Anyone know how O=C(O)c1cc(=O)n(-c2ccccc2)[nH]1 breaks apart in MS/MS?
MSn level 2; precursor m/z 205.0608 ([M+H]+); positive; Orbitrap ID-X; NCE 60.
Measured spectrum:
65.0383	100%,
68.0128	16%,
77.0383	13%,
89.0383	7%,
92.0492	56%,
95.0489	23%,
104.0492	25%,
105.0445	5%,
110.0598	5%,
116.0492	13%,
132.0442	22%,
205.0608	10%
